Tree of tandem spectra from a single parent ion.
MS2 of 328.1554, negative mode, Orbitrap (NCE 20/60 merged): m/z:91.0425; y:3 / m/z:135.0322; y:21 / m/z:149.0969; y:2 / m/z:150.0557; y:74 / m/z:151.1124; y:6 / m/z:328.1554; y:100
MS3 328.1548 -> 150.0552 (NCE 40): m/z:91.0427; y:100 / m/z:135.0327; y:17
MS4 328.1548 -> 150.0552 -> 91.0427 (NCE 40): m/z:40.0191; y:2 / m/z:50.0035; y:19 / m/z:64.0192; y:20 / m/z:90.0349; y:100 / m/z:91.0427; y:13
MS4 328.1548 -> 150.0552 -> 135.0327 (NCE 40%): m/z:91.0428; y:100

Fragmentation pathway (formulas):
C19H22NO4- -(C11H14O2)-> C8H8NO2- -(C2H3O2)-> C6H5N-
C19H22NO4- -(C11H14O2)-> C8H8NO2- -(CH3)-> C7H5NO2-
Question: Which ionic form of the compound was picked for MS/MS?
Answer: [M-H]-
Question: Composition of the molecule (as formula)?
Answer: C19H23NO4
Question: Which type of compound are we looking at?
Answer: Benzenoids / Benzene and substituted derivatives
Question: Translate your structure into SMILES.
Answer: COC(=O)c1ccc(NC(=O)C23CCC(C)(C(=O)C2)C3(C)C)cc1
